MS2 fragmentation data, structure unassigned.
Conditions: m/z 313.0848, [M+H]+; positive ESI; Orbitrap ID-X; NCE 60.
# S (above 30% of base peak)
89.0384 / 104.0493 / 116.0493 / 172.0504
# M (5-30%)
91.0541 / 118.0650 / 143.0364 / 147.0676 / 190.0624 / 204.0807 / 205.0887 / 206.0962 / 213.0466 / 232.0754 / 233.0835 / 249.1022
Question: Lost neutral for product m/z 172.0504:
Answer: C7H8ClN
Question: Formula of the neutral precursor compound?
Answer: C16H13ClN4O
Question: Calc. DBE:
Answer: 12
Question: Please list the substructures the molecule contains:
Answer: amide; benzene ring; aryl chloride
Question: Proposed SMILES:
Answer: Cc1ccc(NC(=O)c2n[nH]nc2-c2ccccc2)cc1Cl
